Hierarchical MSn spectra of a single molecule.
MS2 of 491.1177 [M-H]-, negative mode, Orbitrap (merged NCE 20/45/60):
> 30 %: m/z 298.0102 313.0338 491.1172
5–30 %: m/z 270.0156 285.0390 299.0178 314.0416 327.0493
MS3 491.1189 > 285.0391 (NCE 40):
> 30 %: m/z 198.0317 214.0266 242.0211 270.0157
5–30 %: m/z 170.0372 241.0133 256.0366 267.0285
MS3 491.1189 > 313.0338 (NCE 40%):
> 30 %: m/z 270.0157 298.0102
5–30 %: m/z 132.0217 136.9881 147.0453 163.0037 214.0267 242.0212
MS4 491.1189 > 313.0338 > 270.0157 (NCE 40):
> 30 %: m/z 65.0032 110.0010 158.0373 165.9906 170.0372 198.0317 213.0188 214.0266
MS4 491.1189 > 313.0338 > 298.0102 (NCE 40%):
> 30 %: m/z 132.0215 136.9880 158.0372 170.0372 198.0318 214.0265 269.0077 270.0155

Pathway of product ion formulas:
C23H23O12- -(C8H14O6)-> C15H9O6-
C23H23O12- -(C7H14O5)-> C16H9O7- -(C2H3O)-> C14H6O6-
C23H23O12- -(C7H14O5)-> C16H9O7- -(CH3)-> C15H6O7-
1. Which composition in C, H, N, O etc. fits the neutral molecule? C23H24O12
2. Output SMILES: COc1cc(-c2cc(=O)c3c(O)c(OC)c(OC4OC(CO)C(O)C(O)C4O)cc3o2)ccc1O
3. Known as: jaceoside
4. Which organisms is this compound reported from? Centaurea virgata, Centaurea kilaea, Centaurea jacea and others
